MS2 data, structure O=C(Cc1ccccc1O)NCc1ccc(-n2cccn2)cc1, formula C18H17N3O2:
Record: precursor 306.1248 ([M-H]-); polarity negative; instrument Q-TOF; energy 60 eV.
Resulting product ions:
dominant (over 30%) | 107.0508 [C7H7O-]
intermediate (5 to 30%) | 106.0428, 133.0308 [C8H5O2-]
Collision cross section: 176.8
